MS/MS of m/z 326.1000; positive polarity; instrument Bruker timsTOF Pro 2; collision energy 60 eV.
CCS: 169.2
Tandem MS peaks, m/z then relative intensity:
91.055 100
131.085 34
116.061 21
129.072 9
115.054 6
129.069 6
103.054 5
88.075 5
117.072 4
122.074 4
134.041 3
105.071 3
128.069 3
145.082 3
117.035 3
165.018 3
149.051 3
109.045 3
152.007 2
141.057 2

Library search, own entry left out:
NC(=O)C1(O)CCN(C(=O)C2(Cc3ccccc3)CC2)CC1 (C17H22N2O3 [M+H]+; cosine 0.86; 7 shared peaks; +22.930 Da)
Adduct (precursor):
[M+Na]+
Formulas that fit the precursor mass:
C14H19F2NO2S (+1.1 ppm), C10H23Cl2N3O3 (-2.9 ppm), C13H18FNO6 (-3.4 ppm), C20H17NS (+8.6 ppm), C10H15F2N7S (+9.9 ppm); 38 CHNOPSFCl formulas within 10 ppm
Formula:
C14H19F2NO2S
Proposed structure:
CC(F)(F)CCS(=O)(=O)NC1CCCc2ccccc21
